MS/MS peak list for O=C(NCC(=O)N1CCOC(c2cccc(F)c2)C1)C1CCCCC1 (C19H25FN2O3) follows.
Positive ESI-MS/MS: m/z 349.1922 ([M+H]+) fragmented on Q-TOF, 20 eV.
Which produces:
83.085, 5 = C6H11+ | 111.081, 4 = C7H11O+
112.112, 5 = C7H14N+ | 140.108, 6 = C8H14NO+
168.103, 31 | 182.098, 100 = C10H13FNO+
239.120, 6 = C12H16FN2O2+ | 349.193, 3 = C19H26FN2O3+
